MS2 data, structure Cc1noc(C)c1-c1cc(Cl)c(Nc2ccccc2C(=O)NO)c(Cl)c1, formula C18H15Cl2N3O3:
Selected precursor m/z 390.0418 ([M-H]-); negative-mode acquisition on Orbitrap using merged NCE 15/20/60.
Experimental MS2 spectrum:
m/z (Th): 185.035 249.066 275.069 277.060 290.092 318.087 337.060 354.063 390.040
Abundance: 0.282 0.068 0.074 0.063 0.449 0.730 0.100 0.105 1.000
ann: - - - - [C17H12N3O2-] [C18H12N3O3-] [C18H12ClN3O2-] [C18H13ClN3O3-] [C18H14Cl2N3O3-]
